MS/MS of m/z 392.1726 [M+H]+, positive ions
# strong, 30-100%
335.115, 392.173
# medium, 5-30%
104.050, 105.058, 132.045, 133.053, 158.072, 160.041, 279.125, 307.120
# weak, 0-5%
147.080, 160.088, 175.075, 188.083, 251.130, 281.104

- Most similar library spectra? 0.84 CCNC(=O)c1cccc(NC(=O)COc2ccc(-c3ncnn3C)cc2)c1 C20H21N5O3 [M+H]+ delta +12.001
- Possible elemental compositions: C21H21N5O3 (+2.3 ppm), C15H31F2NO4S2 (-2.4 ppm), C15H29ClF3N3OS (-4.8 ppm), C13H28F2N3O6P (-7.8 ppm); 99 CHNOPSFCl formulas within 10 ppm
- Which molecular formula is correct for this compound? C21H21N5O3
- Proposed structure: Cn1cnc(-c2ccc(OCC(=O)Nc3cccc(C(=O)NC4CC4)c3)cc2)n1
- Instrument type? Bruker timsTOF Pro 2
- Collision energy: 20/40/60 eV combined
- CCS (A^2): 190.8
